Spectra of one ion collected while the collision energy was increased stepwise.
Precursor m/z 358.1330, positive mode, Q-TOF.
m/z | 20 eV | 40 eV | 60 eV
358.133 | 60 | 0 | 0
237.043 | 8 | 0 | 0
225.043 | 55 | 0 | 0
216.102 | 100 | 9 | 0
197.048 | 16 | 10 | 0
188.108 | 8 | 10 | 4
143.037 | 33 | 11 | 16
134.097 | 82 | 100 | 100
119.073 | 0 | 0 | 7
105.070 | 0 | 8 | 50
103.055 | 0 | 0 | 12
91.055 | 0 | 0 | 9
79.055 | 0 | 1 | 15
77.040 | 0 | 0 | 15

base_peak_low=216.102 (C13H14NO2+); base_peak_high=134.097 (C9H12N+)
Which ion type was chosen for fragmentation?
[M+H]+
Key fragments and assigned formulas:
225.043 C10H10ClN2O2+, 216.102 C13H14NO2+, 197.048 C9H10ClN2O+, 143.037 C6H8ClN2+, 134.097 C9H12N+, 105.070 C8H9+, 103.055 C8H7+, 77.040 C6H5+
Suggest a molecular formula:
C19H20ClN3O2
What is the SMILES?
Cc1cccc(N2CC(C(=O)N(C)c3ccc(Cl)cn3)CC2=O)c1C
Exam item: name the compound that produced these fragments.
N-(5-chloropyridin-2-yl)-1-(2,3-dimethylphenyl)-N-methyl-5-oxopyrrolidine-3-carboxamide
